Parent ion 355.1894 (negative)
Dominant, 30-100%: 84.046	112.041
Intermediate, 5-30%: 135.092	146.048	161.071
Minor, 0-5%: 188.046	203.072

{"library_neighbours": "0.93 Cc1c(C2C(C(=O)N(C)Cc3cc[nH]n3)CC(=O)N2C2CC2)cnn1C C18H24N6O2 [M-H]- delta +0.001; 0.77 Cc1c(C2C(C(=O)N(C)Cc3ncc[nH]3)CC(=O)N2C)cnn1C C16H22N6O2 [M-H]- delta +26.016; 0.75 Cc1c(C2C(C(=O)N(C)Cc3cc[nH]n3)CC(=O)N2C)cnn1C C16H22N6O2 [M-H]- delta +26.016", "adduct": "[M-H]-", "formula": "C18H24N6O2", "fragments": "161.071 C9H9N2O-, 135.092 C8H11N2-, 112.041 C5H6NO2-, 84.046 C4H6NO-", "smiles": "Cc1c(C2C(C(=O)N(C)Cc3ncc[nH]3)CC(=O)N2C2CC2)cnn1C", "instrument": "Bruker timsTOF Pro 2", "collision_energy": "60 eV", "ccs": "183.0"}
